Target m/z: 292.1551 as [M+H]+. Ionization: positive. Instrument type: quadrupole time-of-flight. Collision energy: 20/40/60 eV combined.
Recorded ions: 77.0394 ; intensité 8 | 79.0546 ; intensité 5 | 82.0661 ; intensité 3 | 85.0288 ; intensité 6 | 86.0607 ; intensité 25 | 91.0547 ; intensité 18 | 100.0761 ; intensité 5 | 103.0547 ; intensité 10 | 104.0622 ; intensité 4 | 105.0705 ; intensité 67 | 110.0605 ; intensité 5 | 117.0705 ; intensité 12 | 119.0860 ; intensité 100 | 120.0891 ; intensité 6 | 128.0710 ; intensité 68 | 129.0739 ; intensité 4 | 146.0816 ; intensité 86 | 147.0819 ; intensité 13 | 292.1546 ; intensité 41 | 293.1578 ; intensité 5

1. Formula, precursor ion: C16H22NO4+
2. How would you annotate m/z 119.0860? C9H11+
3. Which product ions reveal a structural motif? 91.0547 = benzyl/tropylium, 77.0394 = phenyl
4. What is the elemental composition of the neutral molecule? C16H21NO4
5. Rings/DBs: 7
6. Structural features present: carboxylic acid, amide, benzene ring, morpholine
7. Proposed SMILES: Cc1cccc(CCC(=O)N2CCOC(CC(=O)O)C2)c1
